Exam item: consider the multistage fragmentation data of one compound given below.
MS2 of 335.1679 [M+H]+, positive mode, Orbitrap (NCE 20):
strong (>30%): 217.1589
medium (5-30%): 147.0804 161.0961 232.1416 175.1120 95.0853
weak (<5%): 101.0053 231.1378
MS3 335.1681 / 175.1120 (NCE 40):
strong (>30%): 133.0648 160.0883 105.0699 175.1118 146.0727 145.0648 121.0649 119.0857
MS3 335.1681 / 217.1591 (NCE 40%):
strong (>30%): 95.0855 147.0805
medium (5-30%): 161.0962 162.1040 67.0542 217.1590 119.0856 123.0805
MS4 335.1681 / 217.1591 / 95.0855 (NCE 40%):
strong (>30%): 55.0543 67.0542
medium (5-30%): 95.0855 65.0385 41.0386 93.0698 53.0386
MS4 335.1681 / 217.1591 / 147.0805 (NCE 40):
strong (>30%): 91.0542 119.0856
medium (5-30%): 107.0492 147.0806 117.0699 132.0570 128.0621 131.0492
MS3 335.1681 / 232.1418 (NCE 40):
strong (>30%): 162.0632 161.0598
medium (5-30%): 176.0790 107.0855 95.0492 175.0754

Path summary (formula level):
C19H27O3S+, minus C7H12O2S gives C12H15O+
C19H27O3S+, minus C4H6O2S gives C15H21O+, minus C8H10O gives C7H11+
C19H27O3S+, minus C4H6O2S gives C15H21O+, minus C5H10 gives C10H11O+
Neutral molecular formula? C19H26O3S. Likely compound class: Lipids and lipid-like molecules > Prenol lipids > Sesquiterpenoids. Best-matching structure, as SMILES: CC(C)=C1CC2(C)C(=CC1=O)CCC(OC(=O)C=CSC)C2C. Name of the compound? Ues7BS5jmk. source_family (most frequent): Asteraceae.
